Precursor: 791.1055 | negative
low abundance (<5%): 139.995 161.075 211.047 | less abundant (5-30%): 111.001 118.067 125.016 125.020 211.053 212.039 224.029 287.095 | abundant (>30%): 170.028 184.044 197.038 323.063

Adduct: [2M-H]-
Formula: C17H17ClN2O5S
Precursor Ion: C34H33Cl2N4O10S2-
Fragments: 212.039 C9H10NO3S-; 170.028 C7H8NO2S-; 125.016 C7H6Cl-; 118.067 C8H8N-; 111.001 C6H4Cl-
Groups: carboxylic acid; amide; sulfonamide; benzene ring; aryl chloride
Smiles: CNS(=O)(=O)c1ccc(C(=O)N(CC(=O)O)Cc2ccc(Cl)cc2)cc1
Instrument: Bruker timsTOF Pro 2
Collision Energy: 60 eV
Ccs: 266.8
